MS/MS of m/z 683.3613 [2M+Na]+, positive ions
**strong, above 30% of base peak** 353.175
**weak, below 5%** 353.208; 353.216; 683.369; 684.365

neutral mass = 330.1856
formula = C18H23FN4O
fragments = 353.175 C18H23FN4NaO+
rdbe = 9
instrument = Bruker timsTOF Pro 2
collision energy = 20/40/60 eV combined
ccs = 236.3
